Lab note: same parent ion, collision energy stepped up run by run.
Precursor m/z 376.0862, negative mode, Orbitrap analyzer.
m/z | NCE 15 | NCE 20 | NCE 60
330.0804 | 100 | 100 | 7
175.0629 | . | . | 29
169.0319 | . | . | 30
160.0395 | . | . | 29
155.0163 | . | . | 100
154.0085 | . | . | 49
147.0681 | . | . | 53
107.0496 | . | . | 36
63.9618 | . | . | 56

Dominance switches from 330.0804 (C17H16NO4S-) to 155.0163 (C7H7O2S-) across the collision energy range.
{"adduct": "[M+HCOO]-", "fragments": "330.0804 C17H16NO4S-; 169.0319 C8H9O2S-; 160.0395 C9H6NO2-; 155.0163 C7H7O2S-; 154.0085 C7H6O2S-; 147.0681 C9H9NO-; 107.0496 C7H7O-; 63.9618 O2S-", "formula": "C17H17NO4S", "smiles": "CC(=O)Nc1ccc(C(=O)CS(=O)(=O)c2ccc(C)cc2)cc1"}
